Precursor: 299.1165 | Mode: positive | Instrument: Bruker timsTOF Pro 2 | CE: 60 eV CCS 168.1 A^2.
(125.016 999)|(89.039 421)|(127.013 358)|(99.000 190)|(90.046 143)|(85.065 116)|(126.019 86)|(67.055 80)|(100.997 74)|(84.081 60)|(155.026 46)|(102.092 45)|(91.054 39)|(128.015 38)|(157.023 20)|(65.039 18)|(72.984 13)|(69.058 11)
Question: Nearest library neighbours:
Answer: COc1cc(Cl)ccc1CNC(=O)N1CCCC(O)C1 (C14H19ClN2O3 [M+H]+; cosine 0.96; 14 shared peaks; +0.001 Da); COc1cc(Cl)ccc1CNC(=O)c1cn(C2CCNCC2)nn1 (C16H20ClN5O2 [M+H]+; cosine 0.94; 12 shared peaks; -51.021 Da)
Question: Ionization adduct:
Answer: [M+H]+
Question: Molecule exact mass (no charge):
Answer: 298.1084
Question: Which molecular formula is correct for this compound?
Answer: C14H19ClN2O3
Question: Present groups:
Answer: methoxy, urea, benzene ring, aryl chloride
Question: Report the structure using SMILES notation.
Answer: COc1cc(Cl)ccc1CNC(=O)NCC1CCCO1
